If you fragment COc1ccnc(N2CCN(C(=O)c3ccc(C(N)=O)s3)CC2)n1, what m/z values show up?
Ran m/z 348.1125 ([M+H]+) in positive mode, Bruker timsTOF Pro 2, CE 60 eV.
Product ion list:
BEGIN PEAKS
* [110.990,100] = C5H3OS+
* [153.996,26] = C6H4NO2S+
* [82.995,16] = C4H3S+
END PEAKS
